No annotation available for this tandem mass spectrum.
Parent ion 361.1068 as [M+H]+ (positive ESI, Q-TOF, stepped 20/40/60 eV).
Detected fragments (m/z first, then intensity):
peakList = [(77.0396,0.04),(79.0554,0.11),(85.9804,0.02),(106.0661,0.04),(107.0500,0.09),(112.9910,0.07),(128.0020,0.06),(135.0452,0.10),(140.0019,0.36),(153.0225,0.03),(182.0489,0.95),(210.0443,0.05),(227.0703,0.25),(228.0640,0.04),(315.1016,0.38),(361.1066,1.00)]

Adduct [M+H]+ -> M = 361.1068 - 1.0073 = 360.0995 Da
Entry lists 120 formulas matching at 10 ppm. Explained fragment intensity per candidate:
C12H14F2N6O5 +0.4 ppm, 100%
C13H18FN4O5P -1.0 ppm, 100%
C17H17ClN4O3 +1.7 ppm, 100%
C13H18F2N6S2 -2.0 ppm, 100%
C16H17N4O4P +2.2 ppm, 100%
C17H17ClN4O3 and C12H14F2N6O5 tie on the fragments. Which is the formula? C17H17ClN4O3 (+1.7 ppm, RDBE 11).
Assigned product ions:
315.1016 C16H16ClN4O+, loss of formic acid (or H2O + CO) (CH2O2)
210.0443 C9H9ClN3O+, loss of C8H9NO2
182.0489 C8H9ClN3+, loss of C9H9NO3
140.0019 C5H3ClN3+, loss of C12H15NO3
135.0452 C8H7O2+, loss of C9H11ClN4O
128.0020 C4H3ClN3+, loss of C13H15NO3
112.9910 C4H2ClN2+, loss of C13H16N2O3
107.0500 C7H7O+, loss of C10H11ClN4O2
79.0554 C6H7+, loss of C11H11ClN4O3
Structural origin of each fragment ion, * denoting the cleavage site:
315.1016 *C(NC(=O)c1nc(N2CCCC2)ncc1Cl)c1ccccc1
210.0443 *C(=O)c1nc(N2CCCC2)ncc1Cl
182.0489 *c1nc(N2CCCC2)ncc1Cl
135.0452 *C(C(=O)O)c1ccccc1
All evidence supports C17H17ClN4O3 with the connectivity O=C(NC(C(=O)O)c1ccccc1)c1nc(N2CCCC2)ncc1Cl.
